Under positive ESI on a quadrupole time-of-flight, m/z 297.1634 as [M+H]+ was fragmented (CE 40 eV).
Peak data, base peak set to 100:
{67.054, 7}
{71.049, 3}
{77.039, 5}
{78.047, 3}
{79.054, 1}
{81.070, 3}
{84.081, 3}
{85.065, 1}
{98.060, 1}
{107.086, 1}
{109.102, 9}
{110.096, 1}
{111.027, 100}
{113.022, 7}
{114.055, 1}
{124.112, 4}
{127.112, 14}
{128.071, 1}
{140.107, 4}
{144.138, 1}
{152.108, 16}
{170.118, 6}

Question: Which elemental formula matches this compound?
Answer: C15H24N2O2S
Question: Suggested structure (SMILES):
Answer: C1CCCC(CCCNC(=O)NCc2ccc(C)s2)O1
